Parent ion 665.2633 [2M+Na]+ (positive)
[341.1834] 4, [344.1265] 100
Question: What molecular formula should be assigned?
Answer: C20H19NO3
Question: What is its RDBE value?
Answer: 12
Question: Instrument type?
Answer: Bruker timsTOF Pro 2
Question: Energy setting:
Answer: 40 eV
Question: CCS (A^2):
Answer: 256.5
